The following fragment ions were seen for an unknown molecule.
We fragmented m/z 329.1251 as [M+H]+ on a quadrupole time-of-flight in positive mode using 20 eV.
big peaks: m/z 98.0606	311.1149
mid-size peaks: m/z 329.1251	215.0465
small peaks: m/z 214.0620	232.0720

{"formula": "C16H16N4O4", "smiles": "C1C(NC(=O)c2cc(C(=O)O)nn2-c2ccccc2)CC(=O)N1C", "name": "5-[(1-methyl-5-oxopyrrolidin-3-yl)carbamoyl]-1-phenyl-1H-pyrazole-3-carboxylic acid"}
